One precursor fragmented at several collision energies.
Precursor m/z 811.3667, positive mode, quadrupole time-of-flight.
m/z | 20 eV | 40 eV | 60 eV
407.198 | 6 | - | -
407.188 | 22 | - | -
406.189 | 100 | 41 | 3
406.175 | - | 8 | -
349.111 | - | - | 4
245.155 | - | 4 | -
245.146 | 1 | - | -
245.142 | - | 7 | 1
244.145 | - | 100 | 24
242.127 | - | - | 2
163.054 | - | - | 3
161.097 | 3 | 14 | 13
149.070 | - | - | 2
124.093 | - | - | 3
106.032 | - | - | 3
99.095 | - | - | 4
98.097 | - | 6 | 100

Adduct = [2M+H]+
Fragments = 244.145 C14H18N3O+, 98.097 C6H12N+
Formula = C22H23N5O3
Smiles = O=C(NCC(=O)N1CCCCCC1c1noc(-c2ccccc2)n1)c1cccnc1
